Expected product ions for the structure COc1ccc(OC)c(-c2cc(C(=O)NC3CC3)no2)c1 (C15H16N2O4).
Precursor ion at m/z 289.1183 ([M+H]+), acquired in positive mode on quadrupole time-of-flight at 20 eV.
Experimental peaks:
[136.0523 16]
[165.0554 22]
[176.0710 9]
[191.0590 13]
[204.0669 15]
[232.0610 100]
[246.1005 16]
[250.0724 9]
